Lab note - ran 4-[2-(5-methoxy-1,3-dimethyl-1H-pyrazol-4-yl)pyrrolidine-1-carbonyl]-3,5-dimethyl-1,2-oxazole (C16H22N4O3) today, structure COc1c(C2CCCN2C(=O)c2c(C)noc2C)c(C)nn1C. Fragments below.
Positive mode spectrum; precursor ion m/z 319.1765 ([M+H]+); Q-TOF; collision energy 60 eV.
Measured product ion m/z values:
70.065 [4] [C4H8N+]
77.038 [4]
79.054 [2]
80.049 [3] [C5H6N+]
82.029 [100] [C4H4NO+]
84.044 [4] [C4H6NO+]
94.066 [4]
106.065 [6] [C7H8N+]
110.060 [2] [C6H8NO+]
111.055 [9] [C5H7N2O+]
112.063 [9] [C5H8N2O+]
121.076 [3] [C7H9N2+]
123.055 [4] [C6H7N2O+]
124.040 [17] [C6H6NO2+]
125.070 [3] [C6H9N2O+]
127.086 [7] [C6H11N2O+]
149.071 [20] [C8H9N2O+]
163.087 [5] [C9H11N2O+]
